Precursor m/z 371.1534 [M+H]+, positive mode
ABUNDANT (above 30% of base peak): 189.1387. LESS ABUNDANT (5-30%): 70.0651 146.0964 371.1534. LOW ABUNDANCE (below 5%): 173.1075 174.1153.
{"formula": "C19H22N4O2S", "groups": "tertiary amine; aniline nitrogen; sulfonamide; benzene ring; piperazine", "smiles": "Cc1ccccc1N1CCN(CC2=NS(=O)(=O)c3ccccc3N2)CC1", "instrument": "Orbitrap ID-X", "collision_energy": "30% (normalized)"}
